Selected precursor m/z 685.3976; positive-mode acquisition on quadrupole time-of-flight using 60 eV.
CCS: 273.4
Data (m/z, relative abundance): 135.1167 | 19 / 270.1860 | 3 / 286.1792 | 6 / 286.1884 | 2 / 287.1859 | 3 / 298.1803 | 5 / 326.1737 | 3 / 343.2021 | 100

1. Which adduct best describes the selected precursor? [2M+H]+
2. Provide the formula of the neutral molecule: C20H26N2O3
3. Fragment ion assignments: 343.2021 C20H27N2O3+, 326.1737 C20H24NO3+, 298.1803 C19H24NO2+, 286.1792 C18H24NO2+, 270.1860 C18H24NO+, 135.1167 C10H15+
4. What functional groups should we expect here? amide, benzene ring
5. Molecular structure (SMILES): C1C2CC3CC1CC(C(=O)Nc1ccc(OCC(N)=O)cc1C)(C3)C2
